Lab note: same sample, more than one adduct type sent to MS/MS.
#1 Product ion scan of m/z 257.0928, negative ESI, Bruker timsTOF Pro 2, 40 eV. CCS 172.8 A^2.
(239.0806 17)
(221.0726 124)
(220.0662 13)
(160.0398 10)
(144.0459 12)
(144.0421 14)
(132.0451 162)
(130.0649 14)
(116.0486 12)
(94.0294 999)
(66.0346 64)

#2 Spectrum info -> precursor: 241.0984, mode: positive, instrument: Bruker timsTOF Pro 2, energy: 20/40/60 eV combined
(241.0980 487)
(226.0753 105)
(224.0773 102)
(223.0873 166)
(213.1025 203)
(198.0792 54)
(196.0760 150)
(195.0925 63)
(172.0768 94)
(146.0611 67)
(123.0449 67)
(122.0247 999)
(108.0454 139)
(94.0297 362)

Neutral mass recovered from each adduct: 258.1001 from 257.0928 as [M-H]-; 258.1017 from 241.0984 as [M+H-H2O]+.
Composition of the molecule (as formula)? C14H14N2O3. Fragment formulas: from the [M-H]- precursor, 221.0726 C14H9N2O-, 132.0451 C8H6NO-, 94.0294 C5H4NO-, 66.0346 C4H4N-. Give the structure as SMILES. OCc1ccc(C)c(NC(=O)c2cc[nH]c(=O)c2)c1.
